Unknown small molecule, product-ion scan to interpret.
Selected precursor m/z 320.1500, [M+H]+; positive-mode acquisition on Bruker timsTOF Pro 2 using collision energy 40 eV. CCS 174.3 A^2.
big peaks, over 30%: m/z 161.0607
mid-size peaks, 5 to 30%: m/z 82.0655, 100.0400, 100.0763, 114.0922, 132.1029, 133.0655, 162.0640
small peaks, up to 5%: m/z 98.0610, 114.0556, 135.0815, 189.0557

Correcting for [M+H]+, the parent compound comes out at 320.1500 - 1.0073 = 319.1427 Da.
There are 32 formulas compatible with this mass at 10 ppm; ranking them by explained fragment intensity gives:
C17H21NO5 +2.4 ppm, 96%
C15H18FN5O2 -5.4 ppm, 94%
C16H22N3O2P -7.0 ppm, 94%
C8H23FN5O5P +2.0 ppm, 87%
C17H22ClN3O -7.6 ppm, 78%
Parsimony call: C17H21NO5 (+2.4 ppm, RDBE 8) beats C15H18FN5O2, which covers the fragments equally but needs more heteroatom kinds.
Key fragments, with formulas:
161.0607 C10H9O2+, loss of C7H13NO3
133.0655 C9H9O+, loss of C8H13NO4
132.1029 C6H14NO2+, loss of C11H8O3
100.0763 C5H10NO+, loss of C12H12O4
82.0655 C5H8N+, loss of C12H14O5
Product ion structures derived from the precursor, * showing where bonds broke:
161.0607 *Cc1coc2cc(OC)ccc12
133.0655 *Cc1coc2cc(*)ccc12
132.1029 *N1CC(OC)CC1CO
This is 1-[(2S,4R)-2-(hydroxymethyl)-4-methoxypyrrolidin-1-yl]-2-(6-methoxy-1-benzofuran-3-yl)ethan-1-one (C17H21NO5): COc1ccc2c(CC(=O)N3CC(OC)CC3CO)coc2c1
